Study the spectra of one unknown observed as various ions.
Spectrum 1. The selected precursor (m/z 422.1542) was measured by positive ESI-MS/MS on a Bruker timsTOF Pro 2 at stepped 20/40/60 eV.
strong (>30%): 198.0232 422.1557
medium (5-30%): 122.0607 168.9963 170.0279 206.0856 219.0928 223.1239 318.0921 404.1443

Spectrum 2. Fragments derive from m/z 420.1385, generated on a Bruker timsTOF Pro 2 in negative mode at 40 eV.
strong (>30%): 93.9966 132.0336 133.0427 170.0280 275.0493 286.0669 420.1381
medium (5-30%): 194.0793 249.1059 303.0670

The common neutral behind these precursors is 421.1469 from 422.1542 as [M+H]+, 421.1458 from 420.1385 as [M-H]-.
Suggest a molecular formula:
C23H23N3O3S
Interpreted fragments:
from the [M+H]+ precursor, 404.1443 C23H22N3O2S+; 223.1239 C15H15N2+; 219.0928 C15H11N2+; 198.0232 C8H8NO3S+; 122.0607 C7H8NO+
Any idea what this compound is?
3-(methylsulfamoyl)-N-[2-(1,2,3,4-tetrahydroisoquinolin-2-yl)phenyl]benzamide
In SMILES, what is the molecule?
CNS(=O)(=O)c1cccc(C(=O)Nc2ccccc2N2CCc3ccccc3C2)c1
